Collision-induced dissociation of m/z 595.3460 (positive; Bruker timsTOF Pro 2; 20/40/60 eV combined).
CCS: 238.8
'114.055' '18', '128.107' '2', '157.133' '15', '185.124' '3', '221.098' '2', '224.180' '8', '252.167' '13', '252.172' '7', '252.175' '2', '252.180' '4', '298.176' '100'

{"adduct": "[2M+H]+", "neutral_mass": "297.1689", "formula": "C14H23N3O4", "precursor_ion": "C28H47N6O8+", "rdbe": "5", "smiles": "CC(C)CN1CCN(C(=O)C2CCC(C(=O)O)N2)CC1=O"}
